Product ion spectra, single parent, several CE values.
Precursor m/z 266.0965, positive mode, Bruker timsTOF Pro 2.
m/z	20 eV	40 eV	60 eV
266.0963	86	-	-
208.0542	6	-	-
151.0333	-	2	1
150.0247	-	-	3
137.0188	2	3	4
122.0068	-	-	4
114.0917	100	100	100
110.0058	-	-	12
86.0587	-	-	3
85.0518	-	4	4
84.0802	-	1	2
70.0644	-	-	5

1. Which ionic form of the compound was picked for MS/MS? [M+H]+
2. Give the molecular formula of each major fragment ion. 114.0917 C6H12NO+; 110.0058 C5H4NS+
3. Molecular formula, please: C12H15N3O2S
4. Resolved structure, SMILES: CC1COCCN1CC(=O)Nc1sccc1C#N
